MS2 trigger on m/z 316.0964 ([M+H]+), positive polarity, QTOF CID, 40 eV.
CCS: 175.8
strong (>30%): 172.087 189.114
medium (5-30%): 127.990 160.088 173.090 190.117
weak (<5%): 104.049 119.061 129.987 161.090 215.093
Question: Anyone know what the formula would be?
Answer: C15H14ClN5O
Question: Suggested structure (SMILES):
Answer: O=C(NCCc1nc(-c2ccccc2)n[nH]1)c1cc(Cl)c[nH]1
Question: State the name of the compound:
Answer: 4-chloro-N-[2-(3-phenyl-1H-1,2,4-triazol-5-yl)ethyl]-1H-pyrrole-2-carboxamide
